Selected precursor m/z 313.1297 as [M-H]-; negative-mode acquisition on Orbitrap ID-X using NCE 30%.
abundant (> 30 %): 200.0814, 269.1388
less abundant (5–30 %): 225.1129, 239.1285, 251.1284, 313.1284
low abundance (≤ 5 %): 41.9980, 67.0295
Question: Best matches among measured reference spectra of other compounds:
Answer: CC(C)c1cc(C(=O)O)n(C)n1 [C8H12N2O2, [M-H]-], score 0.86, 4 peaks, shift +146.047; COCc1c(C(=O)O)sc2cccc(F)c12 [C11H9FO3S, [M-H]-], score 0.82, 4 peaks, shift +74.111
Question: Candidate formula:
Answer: C16H18N4O3
Question: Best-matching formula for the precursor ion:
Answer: C16H17N4O3-
Question: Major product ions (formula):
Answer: 269.1388 C15H17N4O-, 251.1284 C15H15N4-, 239.1285 C14H15N4-, 225.1129 C13H13N4-, 200.0814 C11H10N3O-
Question: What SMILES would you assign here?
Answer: Cc1cc(Nc2ccccc2C(=O)O)nc(N2CCOCC2)n1
